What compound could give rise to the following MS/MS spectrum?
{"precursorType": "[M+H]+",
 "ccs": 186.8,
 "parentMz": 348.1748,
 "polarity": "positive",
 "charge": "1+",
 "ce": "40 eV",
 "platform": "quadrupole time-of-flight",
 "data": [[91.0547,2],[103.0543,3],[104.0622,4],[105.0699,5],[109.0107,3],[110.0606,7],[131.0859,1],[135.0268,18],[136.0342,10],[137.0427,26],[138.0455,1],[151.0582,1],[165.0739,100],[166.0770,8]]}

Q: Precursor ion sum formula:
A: C18H26N3O2S+
Q: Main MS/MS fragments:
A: 165.0739 C10H13S+, 137.0427 C8H9S+, 135.0268 C8H7S+
Q: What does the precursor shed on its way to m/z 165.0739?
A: C8H13N3O2
Q: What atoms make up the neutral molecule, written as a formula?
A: C18H25N3O2S
Q: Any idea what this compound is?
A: 3-[(3,5-dimethyl-1,2-oxazol-4-yl)methyl]-1-{1-[4-(ethylsulfanyl)phenyl]ethyl}-3-methylurea
Q: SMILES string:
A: CCSc1ccc(C(C)NC(=O)N(C)Cc2c(C)noc2C)cc1
